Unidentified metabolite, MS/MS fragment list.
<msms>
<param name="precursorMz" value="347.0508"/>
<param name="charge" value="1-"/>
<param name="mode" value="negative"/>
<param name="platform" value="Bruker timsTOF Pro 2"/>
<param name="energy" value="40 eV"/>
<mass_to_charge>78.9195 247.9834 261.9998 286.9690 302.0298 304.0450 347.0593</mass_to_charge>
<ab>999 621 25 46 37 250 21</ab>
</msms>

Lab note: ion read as [M-H]-, so M = 347.0508 + 1.0073 = 348.0581 Da.
The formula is C15H17BrN4O (-1.4 ppm, RDBE 9).
Proposed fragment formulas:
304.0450 C14H15BrN3-, loss of isocyanic acid (CHNO)
302.0298 C14H13BrN3-, loss of formamide (or NH3 + CO) (CH3NO)
286.9690 C12H6BrN3O-, loss of C3H10N
247.9834 C10H7BrN3-, loss of C5H9NO
78.9195 Br-, loss of C15H16N4O; bromide
Proposed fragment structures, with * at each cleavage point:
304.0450 *C(Nc1ccnc(-c2ccc(Br)cc2)n1)C(C)C
302.0298 *C(Nc1ccnc(-c2ccc(Br)cc2)n1)C(C)C
286.9690 *C(=O)C(*)Nc1ccnc(-c2ccc(Br)cc2)n1
247.9834 *Nc1ccnc(-c2ccc(Br)cc2)n1
Record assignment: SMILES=CC(C)C(Nc1ccnc(-c2ccc(Br)cc2)n1)C(N)=O; formula=C15H17BrN4O
